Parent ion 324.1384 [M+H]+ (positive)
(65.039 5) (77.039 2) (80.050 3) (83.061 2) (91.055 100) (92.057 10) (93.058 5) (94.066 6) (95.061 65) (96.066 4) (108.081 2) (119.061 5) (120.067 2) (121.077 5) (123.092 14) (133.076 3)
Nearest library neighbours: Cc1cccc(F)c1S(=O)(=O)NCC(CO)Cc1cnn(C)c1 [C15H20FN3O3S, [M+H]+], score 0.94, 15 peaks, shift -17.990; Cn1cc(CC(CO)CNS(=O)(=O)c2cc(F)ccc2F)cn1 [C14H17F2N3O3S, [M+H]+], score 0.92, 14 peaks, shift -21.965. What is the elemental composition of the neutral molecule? C15H21N3O3S. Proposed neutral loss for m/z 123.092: C8H11NO3S. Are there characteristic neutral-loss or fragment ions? 77.039 = phenyl. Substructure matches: alcohol, sulfonamide, benzene ring, pyrazole. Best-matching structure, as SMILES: Cc1ccc(S(=O)(=O)NCC(CO)Cc2cnn(C)c2)cc1. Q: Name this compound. N-{3-hydroxy-2-[(1-methyl-1H-pyrazol-4-yl)methyl]propyl}-4-methylbenzene-1-sulfonamide. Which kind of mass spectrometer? Bruker timsTOF Pro 2. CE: 60 eV. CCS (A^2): 175.1.
